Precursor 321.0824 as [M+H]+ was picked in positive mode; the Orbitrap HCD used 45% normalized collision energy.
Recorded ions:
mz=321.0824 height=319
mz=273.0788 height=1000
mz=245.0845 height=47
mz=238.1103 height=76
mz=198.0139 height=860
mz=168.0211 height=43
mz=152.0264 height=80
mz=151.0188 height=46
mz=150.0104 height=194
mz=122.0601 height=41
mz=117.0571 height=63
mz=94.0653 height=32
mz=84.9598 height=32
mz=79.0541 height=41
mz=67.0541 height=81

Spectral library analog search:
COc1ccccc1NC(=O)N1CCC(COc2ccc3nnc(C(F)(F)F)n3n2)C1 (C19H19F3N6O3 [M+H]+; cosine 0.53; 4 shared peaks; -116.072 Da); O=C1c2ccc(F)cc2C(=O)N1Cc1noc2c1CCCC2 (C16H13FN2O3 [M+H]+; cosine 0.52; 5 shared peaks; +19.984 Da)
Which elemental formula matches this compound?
C16H17ClN2OS
Which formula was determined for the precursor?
C16H18ClN2OS+
Which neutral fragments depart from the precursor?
CH4S (methanethiol) to 273.0788
What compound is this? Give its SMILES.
CSc1nc2c(c(=O)n1-c1cccc(Cl)c1C)CCCC2
Chemical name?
3-(3-chloro-2-methylphenyl)-2-(methylsulfanyl)-3,4,5,6,7,8-hexahydroquinazolin-4-one
